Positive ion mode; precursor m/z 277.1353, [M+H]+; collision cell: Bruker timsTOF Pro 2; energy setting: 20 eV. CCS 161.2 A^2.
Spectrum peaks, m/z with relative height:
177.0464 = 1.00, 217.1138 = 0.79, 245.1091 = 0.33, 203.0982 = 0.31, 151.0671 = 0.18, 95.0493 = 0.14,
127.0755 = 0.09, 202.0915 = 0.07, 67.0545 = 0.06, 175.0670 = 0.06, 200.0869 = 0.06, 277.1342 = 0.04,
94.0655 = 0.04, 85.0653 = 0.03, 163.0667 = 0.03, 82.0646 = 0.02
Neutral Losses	CH4O (methanol) to 245.1091
Formula	C15H17FN2O2
Groups	methoxy; benzene ring; aryl fluoride
Smiles	COCC1(Cc2nc(-c3cc(C)cc(F)c3)no2)CC1
